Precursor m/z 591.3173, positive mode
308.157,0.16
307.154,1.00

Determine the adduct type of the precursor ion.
[2M+Na]+
From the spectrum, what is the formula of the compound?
C16H20N4O
Precursor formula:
C32H40N8NaO2+
Formula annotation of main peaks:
307.154 C16H20N4NaO+
Which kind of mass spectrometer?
Bruker timsTOF Pro 2
CE:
20 eV
Collision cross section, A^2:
241.3
